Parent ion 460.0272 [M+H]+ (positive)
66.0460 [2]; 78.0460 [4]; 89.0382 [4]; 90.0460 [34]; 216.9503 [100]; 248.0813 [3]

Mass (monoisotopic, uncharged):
459.0192
Neutral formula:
C18H14IN5O2
Can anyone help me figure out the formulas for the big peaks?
216.9503 C7H6I+; 90.0460 C7H6+; 89.0382 C7H5+; 78.0460 C6H6+
Inferred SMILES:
CC(=O)Nc1nonc1-c1nc2ccccc2n1Cc1cccc(I)c1
Identify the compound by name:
N-{4-[1-(3-iodobenzyl)-1H-benzimidazol-2-yl]-1,2,5-oxadiazol-3-yl}acetamide
Instrument:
Orbitrap ID-X
Which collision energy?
NCE 60%
